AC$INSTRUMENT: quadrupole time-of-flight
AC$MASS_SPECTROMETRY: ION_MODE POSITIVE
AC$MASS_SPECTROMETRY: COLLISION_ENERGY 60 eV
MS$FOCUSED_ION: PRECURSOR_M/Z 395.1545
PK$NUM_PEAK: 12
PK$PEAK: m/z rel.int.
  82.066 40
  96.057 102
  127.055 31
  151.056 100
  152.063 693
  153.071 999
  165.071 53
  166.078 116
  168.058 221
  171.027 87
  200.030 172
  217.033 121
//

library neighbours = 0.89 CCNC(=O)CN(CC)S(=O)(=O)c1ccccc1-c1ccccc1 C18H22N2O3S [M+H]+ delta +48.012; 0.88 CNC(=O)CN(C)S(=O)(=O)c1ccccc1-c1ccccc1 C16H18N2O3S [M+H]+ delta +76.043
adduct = [M+H]+
formula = C21H22N4O2S
precursor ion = C21H23N4O2S+
fragments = 217.033 C12H9O2S+; 153.071 C12H9+; 152.063 C12H8+
groups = sulfonamide, benzene ring, piperidine
smiles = O=S(=O)(c1ccccc1-c1ccccc1)N1CCC(Nc2cccnn2)CC1
